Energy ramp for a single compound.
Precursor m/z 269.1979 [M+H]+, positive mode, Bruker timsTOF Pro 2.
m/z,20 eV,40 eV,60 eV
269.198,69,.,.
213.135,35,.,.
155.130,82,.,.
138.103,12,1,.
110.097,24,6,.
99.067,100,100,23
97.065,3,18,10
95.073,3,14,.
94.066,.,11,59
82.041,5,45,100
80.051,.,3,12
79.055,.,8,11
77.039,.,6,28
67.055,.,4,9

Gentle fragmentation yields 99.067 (C3H7N4+) as the main ion, while stronger fragmentation makes 82.041 (C3H4N3+) the main ion.
Question: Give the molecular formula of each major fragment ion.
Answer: 213.135 C9H17N4O2+, 155.130 C7H15N4+, 138.103 C7H12N3+, 110.097 C7H12N+, 99.067 C3H7N4+, 97.065 C6H9O+, 95.073 C6H9N+, 94.066 C6H8N+
Question: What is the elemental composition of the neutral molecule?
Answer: C13H24N4O2
Question: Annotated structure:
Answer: CC(C)(C)n1cc(CNC2(CO)CCOCC2)nn1
